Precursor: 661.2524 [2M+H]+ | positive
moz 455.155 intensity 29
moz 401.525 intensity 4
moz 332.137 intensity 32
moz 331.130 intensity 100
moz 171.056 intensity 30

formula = C18H14N6O
precursor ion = C36H29N12O2+
smiles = O=C(Nc1cccc(-c2nnc[nH]2)c1)c1ccn(-c2ccccc2)n1
name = 1-phenyl-N-[3-(4H-1,2,4-triazol-3-yl)phenyl]-1H-pyrazole-3-carboxamide
instrument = Bruker timsTOF Pro 2
collision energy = 40 eV
ccs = 254.2
